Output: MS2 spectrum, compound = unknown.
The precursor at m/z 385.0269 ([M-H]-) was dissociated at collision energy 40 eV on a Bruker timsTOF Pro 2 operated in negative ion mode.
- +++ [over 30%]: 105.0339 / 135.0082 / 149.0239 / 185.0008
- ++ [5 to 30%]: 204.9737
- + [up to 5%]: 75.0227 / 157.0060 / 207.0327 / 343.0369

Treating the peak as [M-H]- leaves a neutral of 385.0269 + 1.0073 = 386.0342 Da.
Searched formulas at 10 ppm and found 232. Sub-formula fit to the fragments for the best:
C13H9ClF2N6O4 0.0 ppm, 99%
C11H12Cl2N10S -0.6 ppm, 99%
C15H15ClN2O6S +0.6 ppm, 99%
Fragments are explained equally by C15H15ClN2O6S and C11H12Cl2N10S; identified formula C15H15ClN2O6S (+0.6 ppm, RDBE 9).
The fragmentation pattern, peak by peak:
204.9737 C7H6ClO3S-, loss of C8H8N2O3
185.0008 C8H6ClO3-, loss of C7H8N2O3S
157.0060 C7H6ClO2-, loss of C8H8N2O4S
149.0239 C8H5O3-, loss of C7H9ClN2O3S
135.0082 C7H3O3-, loss of C8H11ClN2O3S
105.0339 C7H5O-, loss of C8H9ClN2O5S
Record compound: 5-chloro-4-[(5-cyclopropyl-3-methyl-1,2-oxazol-4-yl)sulfamoyl]-2-methoxybenzoic acid [C15H15ClN2O6S] c1(C(=O)O)cc(Cl)c(S(=O)(=O)Nc2c(C)noc2C2CC2)cc1OC
